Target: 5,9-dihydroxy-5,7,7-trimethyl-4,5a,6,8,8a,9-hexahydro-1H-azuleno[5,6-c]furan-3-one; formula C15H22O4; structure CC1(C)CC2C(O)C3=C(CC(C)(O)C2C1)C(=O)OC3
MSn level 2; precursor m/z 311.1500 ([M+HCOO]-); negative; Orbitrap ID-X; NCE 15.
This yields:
44.9979  100% <CHO2->
265.1432  30%
311.1483  14%
